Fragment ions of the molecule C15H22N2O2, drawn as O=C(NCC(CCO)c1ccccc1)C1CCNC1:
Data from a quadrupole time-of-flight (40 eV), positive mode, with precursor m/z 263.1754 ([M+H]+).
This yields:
68.050, 4 [C4H6N+]; 69.034, 5 [C4H5O+]; 70.066, 22 [C4H8N+]; 86.061, 12 [C4H8NO+]; 91.055, 43 [C7H7+]; 97.076, 3 [C5H9N2+]; 98.061, 19 [C5H8NO+]; 103.055, 3 [C8H7+]; 105.070, 5 [C8H9+]; 115.055, 3 [C9H7+]; 116.062, 9 [C9H8+]; 129.071, 12 [C10H9+]; 131.086, 100 [C10H11+]; 166.123, 2 [C10H16NO+]; 234.150, 3 [C14H20NO2+].
